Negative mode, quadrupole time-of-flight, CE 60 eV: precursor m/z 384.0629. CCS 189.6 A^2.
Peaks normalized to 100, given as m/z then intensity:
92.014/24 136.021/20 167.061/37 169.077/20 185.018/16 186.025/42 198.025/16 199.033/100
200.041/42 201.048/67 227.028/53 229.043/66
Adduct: [M-H]-
Formula: C19H13F2N3O2S
Smiles: Cc1nc(-c2ccco2)nc2sc(C(=O)Nc3ccc(F)cc3F)c(C)c12
Name: N-(2,4-difluorophenyl)-2-(furan-2-yl)-4,5-dimethylthieno[2,3-d]pyrimidine-6-carboxamide
